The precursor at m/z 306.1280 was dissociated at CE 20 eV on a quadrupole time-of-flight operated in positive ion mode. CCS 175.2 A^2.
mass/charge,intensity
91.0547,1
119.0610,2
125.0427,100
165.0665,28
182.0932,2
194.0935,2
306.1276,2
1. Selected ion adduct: [M+H]+
2. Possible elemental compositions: C15H19N3O2S (+3.0 ppm), C9H19ClF3N5O (-7.5 ppm), C12H20F5NS (-9.6 ppm); 41 CHNOPSFCl formulas within 10 ppm
3. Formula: C15H19N3O2S
4. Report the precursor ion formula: C15H20N3O2S+
5. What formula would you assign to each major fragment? 165.0665 C8H9N2O2+, 125.0427 C7H9S+
6. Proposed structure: CCc1ccc(CNC(=O)c2c[nH]nc2C2CCOC2)s1
